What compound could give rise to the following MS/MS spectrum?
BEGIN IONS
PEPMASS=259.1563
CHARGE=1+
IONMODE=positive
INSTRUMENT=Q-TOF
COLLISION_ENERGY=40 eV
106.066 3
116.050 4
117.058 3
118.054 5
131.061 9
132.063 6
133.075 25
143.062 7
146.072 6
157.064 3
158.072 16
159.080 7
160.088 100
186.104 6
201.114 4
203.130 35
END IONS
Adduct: [M+H]+
Formula: C14H18N4O
Smiles: N1(c2cccc3[nH]ncc23)CCN(C(=O)CC)CC1
